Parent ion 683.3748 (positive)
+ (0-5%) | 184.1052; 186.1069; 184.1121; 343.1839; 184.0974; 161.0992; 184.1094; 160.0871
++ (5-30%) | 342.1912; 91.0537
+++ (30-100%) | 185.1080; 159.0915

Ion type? [2M+H]+. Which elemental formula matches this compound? C18H23N5O2. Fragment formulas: 342.1912 C18H24N5O2+; 185.1080 C12H13N2+; 159.0915 C10H11N2+; 91.0537 C7H7+. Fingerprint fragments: 91.0537 = benzyl/tropylium. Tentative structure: CC(NC(=O)N1CCNC(=O)CC1)c1cnn(Cc2ccccc2)c1. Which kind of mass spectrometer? Bruker timsTOF Pro 2. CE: 40 eV. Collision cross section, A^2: 247.8.
